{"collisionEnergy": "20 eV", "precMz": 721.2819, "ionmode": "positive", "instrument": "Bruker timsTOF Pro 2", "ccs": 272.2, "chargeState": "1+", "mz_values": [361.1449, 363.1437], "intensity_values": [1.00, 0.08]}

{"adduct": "[2M+H]+", "formula": "C16H20N6O2S"}
